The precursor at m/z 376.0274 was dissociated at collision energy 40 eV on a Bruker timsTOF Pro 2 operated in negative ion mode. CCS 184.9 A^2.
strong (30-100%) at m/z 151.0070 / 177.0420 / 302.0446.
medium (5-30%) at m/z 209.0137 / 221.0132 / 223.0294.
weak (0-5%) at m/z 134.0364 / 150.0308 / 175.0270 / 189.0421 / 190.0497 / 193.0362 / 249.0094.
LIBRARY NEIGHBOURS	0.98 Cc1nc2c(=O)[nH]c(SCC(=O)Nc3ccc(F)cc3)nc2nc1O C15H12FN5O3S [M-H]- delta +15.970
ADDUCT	[M-H]-
FORMULA	C15H12ClN5O3S
PRECURSOR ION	C15H11ClN5O3S-
FRAGMENTS	223.0294 C8H7N4O2S-; 209.0137 C7H5N4O2S-; 177.0420 C7H5N4O2-
SMILES	c12nc(C)c(O)nc1nc(SCC(=O)Nc1ccc(Cl)cc1)[nH]c2=O
